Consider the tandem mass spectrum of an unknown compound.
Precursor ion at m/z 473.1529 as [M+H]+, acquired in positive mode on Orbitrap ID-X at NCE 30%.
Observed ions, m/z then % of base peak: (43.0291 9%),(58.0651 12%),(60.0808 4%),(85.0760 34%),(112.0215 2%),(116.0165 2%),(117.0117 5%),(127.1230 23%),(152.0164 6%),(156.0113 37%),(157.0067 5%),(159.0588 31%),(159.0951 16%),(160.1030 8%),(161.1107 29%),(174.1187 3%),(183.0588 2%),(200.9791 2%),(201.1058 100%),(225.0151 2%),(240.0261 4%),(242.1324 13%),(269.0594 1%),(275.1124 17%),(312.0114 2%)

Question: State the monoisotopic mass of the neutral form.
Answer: 472.1450
Question: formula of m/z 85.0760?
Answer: C4H9N2+
Question: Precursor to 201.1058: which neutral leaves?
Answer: C10H12N2O5S
Question: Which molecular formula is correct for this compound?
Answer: C19H28N4O6S2
Question: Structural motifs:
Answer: carboxylic acid, ester, amide, lactam, thioether
Question: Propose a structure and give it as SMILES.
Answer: CC(=O)OCC1=C(C(=O)O)N2C(=O)C(NC(=O)CSC(=NC(C)C)NC(C)C)C2SC1
Question: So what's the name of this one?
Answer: Cefathiamidine
